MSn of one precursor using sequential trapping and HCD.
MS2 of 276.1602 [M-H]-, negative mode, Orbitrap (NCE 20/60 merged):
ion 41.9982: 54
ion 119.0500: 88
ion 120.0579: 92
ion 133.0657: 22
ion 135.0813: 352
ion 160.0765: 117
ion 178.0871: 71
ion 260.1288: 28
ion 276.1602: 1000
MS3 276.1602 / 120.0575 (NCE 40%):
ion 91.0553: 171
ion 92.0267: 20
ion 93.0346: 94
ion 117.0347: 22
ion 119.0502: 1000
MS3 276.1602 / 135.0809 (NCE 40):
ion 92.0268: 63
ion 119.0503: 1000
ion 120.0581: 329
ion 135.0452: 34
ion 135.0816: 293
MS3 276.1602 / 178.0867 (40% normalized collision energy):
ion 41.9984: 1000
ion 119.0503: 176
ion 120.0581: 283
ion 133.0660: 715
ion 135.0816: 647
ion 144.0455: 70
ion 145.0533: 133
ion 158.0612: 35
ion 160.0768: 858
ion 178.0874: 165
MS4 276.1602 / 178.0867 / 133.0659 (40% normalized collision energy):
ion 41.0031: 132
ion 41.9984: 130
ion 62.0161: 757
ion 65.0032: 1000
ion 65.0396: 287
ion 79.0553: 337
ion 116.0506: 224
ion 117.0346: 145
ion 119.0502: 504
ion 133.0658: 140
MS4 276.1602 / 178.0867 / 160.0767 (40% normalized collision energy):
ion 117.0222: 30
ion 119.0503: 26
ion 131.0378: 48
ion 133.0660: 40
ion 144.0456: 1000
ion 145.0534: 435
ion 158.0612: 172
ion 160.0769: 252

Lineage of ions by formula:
C16H22NO3-, minus C8H14NO2 gives C8H8O-
C16H22NO3-, minus C7H11NO2 gives C9H11O-
C16H22NO3-, minus C6H10O gives C10H12NO2-, minus CH3NO gives C9H9O-
C16H22NO3-, minus C6H10O gives C10H12NO2-, minus H2O gives C10H10NO-
{"formula": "C16H23NO3", "smiles": "CC(C)c1ccc(C(=O)NC2CCCCC2O)c(O)c1"}
